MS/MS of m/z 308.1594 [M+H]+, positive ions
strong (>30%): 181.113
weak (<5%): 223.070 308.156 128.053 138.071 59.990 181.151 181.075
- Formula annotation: C16H22FN3S
- Groups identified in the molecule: aniline nitrogen; benzene ring; piperazine; aryl fluoride
- Structure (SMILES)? Fc1ccc(N2CCN(C(=S)NC3CCCC3)CC2)cc1
- Instrument: Orbitrap ID-X
- Collision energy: 20% (normalized)
